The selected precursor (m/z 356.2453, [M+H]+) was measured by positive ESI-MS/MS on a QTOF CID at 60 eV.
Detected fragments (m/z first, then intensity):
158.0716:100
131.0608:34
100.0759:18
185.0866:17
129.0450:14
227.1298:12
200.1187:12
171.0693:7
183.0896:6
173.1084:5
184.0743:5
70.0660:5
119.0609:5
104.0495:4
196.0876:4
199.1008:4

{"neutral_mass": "355.2372", "formula": "C20H29N5O", "rdbe": "9", "smiles": "CC(CNc1nc2ccccc2nc1N1CCCC1)CN1CCOCC1", "name": "N-[2-methyl-3-(morpholin-4-yl)propyl]-3-(pyrrolidin-1-yl)quinoxalin-2-amine"}
